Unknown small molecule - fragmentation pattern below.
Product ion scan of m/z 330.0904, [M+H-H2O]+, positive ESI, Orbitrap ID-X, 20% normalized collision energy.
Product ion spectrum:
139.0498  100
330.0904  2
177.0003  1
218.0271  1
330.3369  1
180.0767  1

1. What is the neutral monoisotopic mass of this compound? 347.0940
2. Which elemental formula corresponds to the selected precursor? C16H16N3O3S+
3. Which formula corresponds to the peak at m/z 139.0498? C6H7N2O2+
4. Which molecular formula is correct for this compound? C16H17N3O4S
5. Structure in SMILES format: COc1nn(C)cc1C(=O)NCC(O)c1ccc(-c2ccco2)s1
